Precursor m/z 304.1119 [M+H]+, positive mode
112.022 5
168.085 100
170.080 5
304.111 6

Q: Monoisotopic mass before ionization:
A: 303.1041
Q: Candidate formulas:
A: C11H20ClF2NO4 (-0.9 ppm), C15H17N3O2S (+1.6 ppm), C20H14FNO (-4.4 ppm), C16H18NO3P (+7.2 ppm), C12H21N3O2S2 (-9.6 ppm); 45 CHNOPSFCl formulas within 10 ppm
Q: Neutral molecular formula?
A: C15H17N3O2S
Q: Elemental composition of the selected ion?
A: C15H18N3O2S+
Q: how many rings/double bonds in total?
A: 9
Q: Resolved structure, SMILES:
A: CC(C)CCc1nc(Cn2c(=O)oc3cccnc32)cs1
Q: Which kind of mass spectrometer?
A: Bruker timsTOF Pro 2
Q: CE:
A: 20 eV
Q: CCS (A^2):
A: 169.1
